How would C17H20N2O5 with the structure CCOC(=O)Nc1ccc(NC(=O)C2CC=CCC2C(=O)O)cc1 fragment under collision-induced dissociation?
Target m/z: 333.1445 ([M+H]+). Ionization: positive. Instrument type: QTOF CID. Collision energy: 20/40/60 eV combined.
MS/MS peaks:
79.055	94	C6H7+
80.050	70	C5H6N+
107.061	559	C6H7N2+
135.056	126	C7H7N2O+
135.092	134	C8H11N2+
151.051	106	C7H7N2O2+
153.062	101
179.082	308	C9H11N2O2+
181.098	283	C9H13N2O2+
259.109	79	C14H15N2O3+
287.103	103	C15H15N2O4+
315.135	999	C17H19N2O4+
Ion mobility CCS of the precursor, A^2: 185.4
